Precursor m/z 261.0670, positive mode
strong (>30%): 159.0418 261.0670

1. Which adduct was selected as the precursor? [M+H]+
2. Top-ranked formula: C11H11F3N2S
3. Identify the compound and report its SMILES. FC(F)(F)c1ccc(CSC2=NCCN2)cc1
4. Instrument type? Orbitrap ID-X
5. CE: 20% (normalized)
